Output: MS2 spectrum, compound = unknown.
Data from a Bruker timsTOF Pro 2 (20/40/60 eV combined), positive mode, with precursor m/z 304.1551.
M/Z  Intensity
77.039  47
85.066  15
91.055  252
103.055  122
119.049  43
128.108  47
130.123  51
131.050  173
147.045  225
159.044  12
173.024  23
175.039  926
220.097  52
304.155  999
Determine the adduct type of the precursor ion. [M+H]+
Which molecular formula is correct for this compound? C17H21NO4
Translate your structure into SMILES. CCN(Cc1c(C(=O)O)oc2ccccc12)C1CCCOC1
